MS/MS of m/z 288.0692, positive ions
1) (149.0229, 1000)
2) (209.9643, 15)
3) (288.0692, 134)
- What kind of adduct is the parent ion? [M+H-H2O]+
- Give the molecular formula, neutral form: C15H15NO4S
- Determine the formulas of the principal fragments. 149.0229 C8H5O3+
- Output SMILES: CC(O)(CNC(=O)c1ccc2c(c1)OCO2)c1cccs1
- MS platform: Orbitrap ID-X
- CE: NCE 20%
